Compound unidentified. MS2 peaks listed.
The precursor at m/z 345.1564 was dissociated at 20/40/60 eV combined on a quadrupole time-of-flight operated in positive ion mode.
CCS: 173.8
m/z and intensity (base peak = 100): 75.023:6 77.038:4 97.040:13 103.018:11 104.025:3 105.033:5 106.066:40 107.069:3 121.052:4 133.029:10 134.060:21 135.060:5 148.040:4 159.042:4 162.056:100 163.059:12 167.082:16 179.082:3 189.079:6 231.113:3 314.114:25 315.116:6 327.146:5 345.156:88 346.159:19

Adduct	[M+H]+
Formula	C17H20N4O4
Groups	amide; benzene ring; pyrazole
Smiles	CNC(=O)c1cccc(C(=O)NC2COCC2Oc2cnn(C)c2)c1
Name	N1-methyl-N3-[(3S,4S)-4-[(1-methyl-1H-pyrazol-4-yl)oxy]oxolan-3-yl]benzene-1,3-dicarboxamide
